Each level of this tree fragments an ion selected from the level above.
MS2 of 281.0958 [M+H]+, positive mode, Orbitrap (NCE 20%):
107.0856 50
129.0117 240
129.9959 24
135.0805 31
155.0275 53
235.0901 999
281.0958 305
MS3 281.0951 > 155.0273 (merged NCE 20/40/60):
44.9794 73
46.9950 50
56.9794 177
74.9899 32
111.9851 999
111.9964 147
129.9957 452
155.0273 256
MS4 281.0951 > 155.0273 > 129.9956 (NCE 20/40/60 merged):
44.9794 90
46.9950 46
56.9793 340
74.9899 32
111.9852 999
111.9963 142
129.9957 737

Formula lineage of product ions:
C13H17N2O3S+ -(C7H10O2)-> C6H7N2OS+
Molecular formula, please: C13H16N2O3S
Putative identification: 1-(1,3-thiazole-4-carbonyl)-octahydro-1H-indole-2-carboxylic acid
Structure, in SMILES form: C12CCCCC1CC(C(=O)O)N2C(=O)c1cscn1
